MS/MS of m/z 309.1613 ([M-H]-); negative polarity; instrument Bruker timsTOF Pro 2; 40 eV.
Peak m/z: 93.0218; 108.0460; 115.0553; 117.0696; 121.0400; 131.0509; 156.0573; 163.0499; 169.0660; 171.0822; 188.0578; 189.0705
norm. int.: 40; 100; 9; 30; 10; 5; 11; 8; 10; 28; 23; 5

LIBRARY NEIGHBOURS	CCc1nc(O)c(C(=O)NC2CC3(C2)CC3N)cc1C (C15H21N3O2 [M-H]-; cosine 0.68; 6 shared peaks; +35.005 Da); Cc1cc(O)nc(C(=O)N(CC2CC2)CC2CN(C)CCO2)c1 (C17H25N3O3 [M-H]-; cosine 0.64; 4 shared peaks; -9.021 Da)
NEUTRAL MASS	310.1681
FORMULA	C19H22N2O2
GROUPS	amide, methoxy, benzene ring, pyridine
SMILES	COc1cc(CNC(=O)C2(Cc3ccccc3)CCC2)ccn1
